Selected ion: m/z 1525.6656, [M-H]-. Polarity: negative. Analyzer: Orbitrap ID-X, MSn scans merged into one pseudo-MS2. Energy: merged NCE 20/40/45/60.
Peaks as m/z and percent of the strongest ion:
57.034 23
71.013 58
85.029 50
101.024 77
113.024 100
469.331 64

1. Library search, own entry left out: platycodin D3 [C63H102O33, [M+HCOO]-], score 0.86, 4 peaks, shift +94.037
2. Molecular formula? C70H110O36
3. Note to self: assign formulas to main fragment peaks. 113.024 C5H5O3-, 101.024 C4H5O3-, 71.013 C3H3O2-
4. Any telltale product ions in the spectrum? 113.024 = hexuronic-acid or hexose ring fragment
5. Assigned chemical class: Lipids and lipid-like molecules > Prenol lipids > Terpene glycosides
6. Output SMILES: C1=C2C3CC(C)(C)CCC3(C(=O)OC3OC(C)C(OC4OC(C)C(OC5OCC(O)C(O)C5O)C(O)C4O)C(OC4OC(C)C(O)C(O)C4O)C3O)C(O)CC2(C)C2(C)CCC3C(C)(C=O)C(OC4OC(C(=O)O)C(O)C(OC5OCC(O)C(O)C5O)C4OC4OC(CO)C(O)C(O)C4O)CCC3(C)C2C1
